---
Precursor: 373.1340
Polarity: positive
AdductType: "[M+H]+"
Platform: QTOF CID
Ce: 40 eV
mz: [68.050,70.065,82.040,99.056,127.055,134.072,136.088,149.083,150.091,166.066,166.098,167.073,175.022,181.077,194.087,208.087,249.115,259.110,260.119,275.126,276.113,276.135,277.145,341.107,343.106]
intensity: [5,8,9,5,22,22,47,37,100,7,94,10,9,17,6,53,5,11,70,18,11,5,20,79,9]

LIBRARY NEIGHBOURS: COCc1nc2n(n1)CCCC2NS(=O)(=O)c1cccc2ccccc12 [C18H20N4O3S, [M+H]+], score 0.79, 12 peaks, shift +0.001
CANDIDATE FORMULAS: C18H20N4O3S (+3.0 ppm), C10H21F5N4O3S (+3.4 ppm), C11H21FN4O9 (-6.8 ppm); 113 CHNOPSFCl formulas within 10 ppm
FORMULA: C18H20N4O3S
PRECURSOR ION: C18H21N4O3S+
RDBE: 11
GROUPS: methoxy, sulfonamide, benzene ring
SMILES: COCc1nc2n(n1)CCCC2NS(=O)(=O)c1ccc2ccccc2c1
